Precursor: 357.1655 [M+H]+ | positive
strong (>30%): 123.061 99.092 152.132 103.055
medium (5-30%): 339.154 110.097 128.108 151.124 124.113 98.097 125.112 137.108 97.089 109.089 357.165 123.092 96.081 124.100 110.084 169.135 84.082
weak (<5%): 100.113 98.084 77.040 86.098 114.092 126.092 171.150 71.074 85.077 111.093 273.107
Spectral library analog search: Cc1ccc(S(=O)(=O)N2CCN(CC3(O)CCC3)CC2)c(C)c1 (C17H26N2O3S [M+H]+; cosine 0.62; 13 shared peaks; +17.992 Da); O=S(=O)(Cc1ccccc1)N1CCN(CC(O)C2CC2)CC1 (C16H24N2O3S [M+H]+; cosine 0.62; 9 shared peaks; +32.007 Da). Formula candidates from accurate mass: C17H25FN2O3S (+3.5 ppm), C10H22F2N8O2S (+7.8 ppm), C14H27ClF2N4S (-8.6 ppm), C16H25ClN4O3 (-9.3 ppm); 67 CHNOPSFCl formulas within 10 ppm. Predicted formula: C17H25FN2O3S. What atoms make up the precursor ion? C17H26FN2O3S+. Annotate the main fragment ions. 339.154 C17H24FN2O2S+, 152.132 C9H16N2+, 128.108 C7H14NO+, 124.113 C8H14N+, 123.061 C8H8F+, 110.097 C7H12N+, 99.092 C5H11N2+, 98.097 C6H12N+. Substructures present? alcohol, tertiary amine, sulfonamide, benzene ring, piperazine, aryl fluoride. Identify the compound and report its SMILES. O=S(=O)(CCc1ccc(F)cc1)N1CCN(C2CCCC2O)CC1. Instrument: Bruker timsTOF Pro 2. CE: 40 eV. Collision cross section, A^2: 181.1.
